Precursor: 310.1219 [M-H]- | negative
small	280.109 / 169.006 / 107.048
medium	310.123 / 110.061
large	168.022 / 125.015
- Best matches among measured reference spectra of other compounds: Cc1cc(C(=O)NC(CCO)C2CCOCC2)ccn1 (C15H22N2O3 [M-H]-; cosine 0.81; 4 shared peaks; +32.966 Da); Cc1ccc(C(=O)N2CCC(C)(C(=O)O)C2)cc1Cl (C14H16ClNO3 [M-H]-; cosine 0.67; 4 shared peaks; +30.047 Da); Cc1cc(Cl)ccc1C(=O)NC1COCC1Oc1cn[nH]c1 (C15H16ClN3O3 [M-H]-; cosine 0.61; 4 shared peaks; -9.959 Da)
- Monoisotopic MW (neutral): 311.1288
- Elemental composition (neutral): C16H22ClNO3
- What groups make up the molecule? amide; alcohol; benzene ring; aryl chloride
- Any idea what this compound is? 4-chloro-N-[3-hydroxy-1-(oxan-4-yl)propyl]-3-methylbenzamide
- Proposed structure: Cc1cc(C(=O)NC(CCO)C2CCOCC2)ccc1Cl
- Instrument: Bruker timsTOF Pro 2
- CE: 40 eV
- CCS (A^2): 178.4
